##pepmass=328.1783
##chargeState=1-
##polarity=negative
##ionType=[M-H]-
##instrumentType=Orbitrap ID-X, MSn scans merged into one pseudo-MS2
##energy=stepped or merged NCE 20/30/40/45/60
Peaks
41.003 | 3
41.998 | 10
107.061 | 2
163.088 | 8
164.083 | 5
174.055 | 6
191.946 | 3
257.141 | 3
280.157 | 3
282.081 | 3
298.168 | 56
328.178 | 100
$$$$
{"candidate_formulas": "C17H23N5O2 (+1.2 ppm), C13H28FNO7 (+1.8 ppm), C14H24FN5O3 (-2.3 ppm), C17H31NOS2 (+2.6 ppm); 12 CHNOPSFCl formulas within 5 ppm", "formula": "C17H23N5O2", "fragments": "298.168 C16H20N5O-, 257.141 C14H17N4O-, 174.055 C10H8NO2-, 164.083 C8H10N3O-, 163.088 C9H11N2O-, 41.998 CNO-, 41.003 C2HO-", "diagnostic_ions": "41.998 = cyanate", "smiles": "Cc1c(C2OCCC2NC(=O)c2ccnc(N(C)C)c2)cnn1C"}
